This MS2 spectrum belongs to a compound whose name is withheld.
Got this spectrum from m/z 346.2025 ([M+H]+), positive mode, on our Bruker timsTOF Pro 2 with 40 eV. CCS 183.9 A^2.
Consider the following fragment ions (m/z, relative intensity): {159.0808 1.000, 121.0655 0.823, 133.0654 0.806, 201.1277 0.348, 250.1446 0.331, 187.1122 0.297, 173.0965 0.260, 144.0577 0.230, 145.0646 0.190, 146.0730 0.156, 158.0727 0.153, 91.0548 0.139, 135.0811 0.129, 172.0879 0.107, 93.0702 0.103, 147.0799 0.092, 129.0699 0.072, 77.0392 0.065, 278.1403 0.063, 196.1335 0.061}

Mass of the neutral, [M+H]+ basis: 346.2025 - 1.0073 = 345.1952 Da
Note: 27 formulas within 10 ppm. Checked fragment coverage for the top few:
C20H27NO4 +3.5 ppm, 100%
C18H24FN5O -3.7 ppm, 99%
C10H26ClF2N9 -4.5 ppm, 68%
C20H28ClN3 -5.7 ppm, 93%
Coverage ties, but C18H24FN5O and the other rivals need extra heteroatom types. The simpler C20H27NO4 is right (+3.5 ppm; RDBE 8).
Identify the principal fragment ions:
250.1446 C14H20NO3+, loss of C6H8O
201.1277 C14H17O+, loss of C6H11NO3
159.0808 C11H11O+, loss of C9H17NO3
133.0654 C9H9O+, loss of C11H19NO3
121.0655 C8H9O+, loss of C12H19NO3
Proposed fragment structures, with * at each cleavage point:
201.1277 *C1(c2ccc(OC)cc2)CC2(CCC2)C1
121.0655 *C(=O)C1(*)CC2(CCC2)C1
Correct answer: COc1ccc(C2(C(=O)N3CC(O)C(CO)C3)CC3(CCC3)C2)cc1 with formula C20H27NO4
